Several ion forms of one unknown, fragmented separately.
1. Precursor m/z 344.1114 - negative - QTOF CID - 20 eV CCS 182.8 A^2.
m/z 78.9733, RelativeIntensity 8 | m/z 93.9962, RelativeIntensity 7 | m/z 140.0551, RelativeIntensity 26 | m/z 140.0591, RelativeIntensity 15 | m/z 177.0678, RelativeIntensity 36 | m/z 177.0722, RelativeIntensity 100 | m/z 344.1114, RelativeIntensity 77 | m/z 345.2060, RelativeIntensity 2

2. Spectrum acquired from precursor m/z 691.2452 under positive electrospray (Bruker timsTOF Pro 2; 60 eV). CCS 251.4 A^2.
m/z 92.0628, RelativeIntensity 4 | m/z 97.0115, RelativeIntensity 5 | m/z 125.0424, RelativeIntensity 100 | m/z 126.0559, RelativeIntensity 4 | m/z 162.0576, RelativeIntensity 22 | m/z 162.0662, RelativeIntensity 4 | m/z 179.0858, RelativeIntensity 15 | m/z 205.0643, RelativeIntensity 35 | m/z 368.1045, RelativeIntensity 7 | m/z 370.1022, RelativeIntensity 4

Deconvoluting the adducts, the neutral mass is 345.1187 from 344.1114 as [M-H]-, 345.1190 from 691.2452 as [2M+H]+.
formula	C14H23N3O3S2
fragments	from the [2M+H]+ precursor, 205.0643 C7H13N2O3S+; 162.0576 C6H12NO2S+; 125.0424 C7H9S+; 97.0115 C5H5S+
smiles	Cc1ccc(C(C)NC(=O)NC2CCCN(S(C)(=O)=O)C2)s1
